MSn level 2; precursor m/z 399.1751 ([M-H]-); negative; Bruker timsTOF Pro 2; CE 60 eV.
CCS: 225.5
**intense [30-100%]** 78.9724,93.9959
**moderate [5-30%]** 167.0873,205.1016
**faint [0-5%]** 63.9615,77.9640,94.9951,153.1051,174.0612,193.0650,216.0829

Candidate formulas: C22H28N2O3S (+0.8 ppm), C13H28N4O10 (+4.6 ppm), C20H27F3N2OS (+6.9 ppm); 105 CHNOPSFCl formulas within 10 ppm
What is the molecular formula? C22H28N2O3S
Which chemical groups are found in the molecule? amide; sulfonamide; benzene ring
Structure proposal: CS(=O)(=O)NC1CCCCC1CNC(=O)C1CC1c1ccc2ccccc2c1
Name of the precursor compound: N-[(2-methanesulfonamidocyclohexyl)methyl]-2-(naphthalen-2-yl)cyclopropane-1-carboxamide
